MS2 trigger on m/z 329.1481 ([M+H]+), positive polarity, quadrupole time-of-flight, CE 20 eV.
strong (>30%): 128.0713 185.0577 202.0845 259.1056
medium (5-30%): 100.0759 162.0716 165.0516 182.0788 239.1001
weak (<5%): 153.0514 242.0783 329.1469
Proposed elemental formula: C16H19F3N2O2. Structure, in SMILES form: CCCC(=O)NCC(=O)NC1CC1c1ccccc1C(F)(F)F.
